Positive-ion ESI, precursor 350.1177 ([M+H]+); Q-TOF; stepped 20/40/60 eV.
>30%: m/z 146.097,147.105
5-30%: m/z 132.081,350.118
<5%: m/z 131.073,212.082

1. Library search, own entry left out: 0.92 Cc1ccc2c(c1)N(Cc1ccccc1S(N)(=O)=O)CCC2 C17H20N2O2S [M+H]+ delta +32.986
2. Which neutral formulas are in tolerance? C16H17ClFN5O (-0.4 ppm), C16H19N3O4S (+2.3 ppm), C19H15F4NO (+4.1 ppm), C9H22ClFN5O4P (+6.4 ppm); 87 CHNOPSFCl formulas within 10 ppm
3. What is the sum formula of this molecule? C16H19N3O4S
4. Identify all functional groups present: ester; aniline nitrogen; sulfonamide; benzene ring; pyrazole
5. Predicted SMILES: CCOC(=O)c1cn[nH]c1S(=O)(=O)N1CCCc2cc(C)ccc21
6. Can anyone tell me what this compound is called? ethyl 5-[(6-methyl-1,2,3,4-tetrahydroquinolin-1-yl)sulfonyl]-1H-pyrazole-4-carboxylate
